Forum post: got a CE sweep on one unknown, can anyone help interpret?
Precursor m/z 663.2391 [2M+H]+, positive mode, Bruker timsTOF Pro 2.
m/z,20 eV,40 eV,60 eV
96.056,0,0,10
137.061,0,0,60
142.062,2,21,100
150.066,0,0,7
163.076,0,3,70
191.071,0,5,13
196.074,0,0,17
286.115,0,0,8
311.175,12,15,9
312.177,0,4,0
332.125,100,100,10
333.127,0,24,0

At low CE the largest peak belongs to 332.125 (C16H18N3O5+); by high CE, 142.062 (C5H8N3O2+) is largest.
Question: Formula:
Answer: C16H17N3O5
Question: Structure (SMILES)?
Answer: COc1ccc2c(c1)OCC(C(=O)Nc1cnn(CC(=O)O)c1)C2
